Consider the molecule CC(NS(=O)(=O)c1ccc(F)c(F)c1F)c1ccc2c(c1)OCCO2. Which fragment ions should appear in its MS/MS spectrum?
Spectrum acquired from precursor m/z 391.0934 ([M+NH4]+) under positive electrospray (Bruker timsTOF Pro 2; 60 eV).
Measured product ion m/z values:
Abundant (30-100%): 91.0546 [C7H7+] 119.0486 [C8H7O+] 163.0754 [C10H11O2+]
Less abundant (5-30%): 65.0386 [C5H5+] 79.0537 [C6H7+] 107.0487 [C7H7O+] 107.0515 135.0805 [C9H11O+]
Ion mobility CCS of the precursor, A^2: 186.2
